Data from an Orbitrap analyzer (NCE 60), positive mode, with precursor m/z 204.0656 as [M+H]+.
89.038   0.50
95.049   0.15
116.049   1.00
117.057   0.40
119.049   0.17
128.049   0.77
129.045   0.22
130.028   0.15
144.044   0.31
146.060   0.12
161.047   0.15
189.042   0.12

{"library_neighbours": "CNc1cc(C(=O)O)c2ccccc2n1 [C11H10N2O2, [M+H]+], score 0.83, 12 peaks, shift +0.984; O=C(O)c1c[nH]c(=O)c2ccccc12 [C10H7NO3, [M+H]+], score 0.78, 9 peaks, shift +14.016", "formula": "C11H9NO3", "fragments": "189.042 C10H7NO3+; 161.047 C9H7NO2+; 146.060 C9H8NO+; 144.044 C9H6NO+; 128.049 C9H6N+; 117.057 C8H7N+; 116.049 C8H6N+", "class": "Quinolines and derivatives", "groups": "carboxylic acid, methoxy, benzene ring, pyridine", "smiles": "COc1cc(C(=O)O)c2ccccc2n1", "name": "2-methoxyquinoline-4-carboxylic acid"}
